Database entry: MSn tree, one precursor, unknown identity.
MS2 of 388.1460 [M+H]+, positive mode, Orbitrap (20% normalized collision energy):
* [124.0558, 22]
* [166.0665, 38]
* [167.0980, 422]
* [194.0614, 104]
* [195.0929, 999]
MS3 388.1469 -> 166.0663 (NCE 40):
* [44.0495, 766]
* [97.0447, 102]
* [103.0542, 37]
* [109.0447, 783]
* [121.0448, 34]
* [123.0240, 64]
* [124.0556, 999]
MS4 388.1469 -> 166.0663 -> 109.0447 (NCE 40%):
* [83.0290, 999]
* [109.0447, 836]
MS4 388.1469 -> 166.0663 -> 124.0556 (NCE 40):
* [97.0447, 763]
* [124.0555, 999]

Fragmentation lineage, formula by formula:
C20H20F2N3O3+ -(C11H11FN2O2)-> C9H9FNO+ -(C2H3NO)-> C7H6F+
C20H20F2N3O3+ -(C11H11FN2O2)-> C9H9FNO+ -(C2H2O)-> C7H7FN+
Formula: C20H19F2N3O3
Smiles: O=C(Cc1cccc(F)c1)NCC(=O)N1CCNC(=O)C1c1ccccc1F
